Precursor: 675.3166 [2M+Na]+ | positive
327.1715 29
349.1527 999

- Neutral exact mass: 326.1630
- From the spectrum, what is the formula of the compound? C19H22N2O3
- What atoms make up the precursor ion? C38H44N4NaO6+
- Assign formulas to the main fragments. 349.1527 C19H22N2NaO3+
- MS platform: Bruker timsTOF Pro 2
- CE: stepped 20/40/60 eV
- CCS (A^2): 264.5
